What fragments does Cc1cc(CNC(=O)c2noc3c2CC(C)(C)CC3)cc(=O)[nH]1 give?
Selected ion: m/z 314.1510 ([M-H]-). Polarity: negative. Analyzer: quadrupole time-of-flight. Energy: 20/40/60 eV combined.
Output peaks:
[150.092,1.00] (C9H12NO-)
[314.151,0.78] (C17H20N3O3-)
[163.051,0.11] (C8H7N2O2-)
[94.067,0.05] (C6H8N-)
[94.031,0.02] (C5H4NO-)
Ion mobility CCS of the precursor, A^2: 171.9
